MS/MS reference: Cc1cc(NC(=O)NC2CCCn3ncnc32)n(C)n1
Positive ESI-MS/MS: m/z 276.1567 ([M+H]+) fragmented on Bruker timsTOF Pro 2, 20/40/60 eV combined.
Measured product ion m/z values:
138.067 = 1000; 122.072 = 245; 139.098 = 207; 112.087 = 71; 165.079 = 55; 110.071 = 44; 276.153 = 31; 95.061 = 24
